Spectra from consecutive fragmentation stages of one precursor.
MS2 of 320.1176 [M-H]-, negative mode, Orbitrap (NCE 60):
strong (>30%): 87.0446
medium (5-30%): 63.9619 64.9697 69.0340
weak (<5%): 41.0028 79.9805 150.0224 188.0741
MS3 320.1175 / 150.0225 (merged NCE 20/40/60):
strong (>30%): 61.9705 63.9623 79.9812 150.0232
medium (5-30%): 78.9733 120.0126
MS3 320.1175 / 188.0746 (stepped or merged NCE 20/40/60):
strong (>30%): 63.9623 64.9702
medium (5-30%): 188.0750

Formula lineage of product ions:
C13H22NO6S-, minus C9H14O3 gives C4H8NO3S-
C13H22NO6S-, minus C5H8O4 gives C8H14NO2S-
Q: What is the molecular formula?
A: C13H23NO6S
Q: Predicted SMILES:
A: CC(C)(C(=O)O)C1(O)CCN(S(=O)(=O)C2CCOC2)CC1
